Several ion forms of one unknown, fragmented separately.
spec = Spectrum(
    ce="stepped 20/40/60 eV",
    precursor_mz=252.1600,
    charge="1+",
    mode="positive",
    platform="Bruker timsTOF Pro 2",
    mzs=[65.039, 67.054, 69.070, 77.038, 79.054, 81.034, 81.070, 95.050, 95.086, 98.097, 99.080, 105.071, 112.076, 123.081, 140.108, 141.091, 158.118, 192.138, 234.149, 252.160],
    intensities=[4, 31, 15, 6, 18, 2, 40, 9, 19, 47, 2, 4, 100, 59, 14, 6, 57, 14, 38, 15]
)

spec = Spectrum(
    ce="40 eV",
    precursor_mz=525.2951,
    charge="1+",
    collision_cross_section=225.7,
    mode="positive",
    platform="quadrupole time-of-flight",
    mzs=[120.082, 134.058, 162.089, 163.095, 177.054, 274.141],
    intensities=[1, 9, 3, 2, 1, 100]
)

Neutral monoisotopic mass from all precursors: 251.1527 from 252.1600 as [M+H]+; 251.1529 from 525.2951 as [2M+Na]+.
Question: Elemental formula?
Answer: C14H21NO3
Question: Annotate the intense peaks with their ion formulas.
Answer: from the [2M+Na]+ precursor, 274.141 C14H21NNaO3+, 134.058 C6H9NNaO+
Question: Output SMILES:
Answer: O=C(O)CC1(NC(=O)C2CC=CC2)CCCCC1
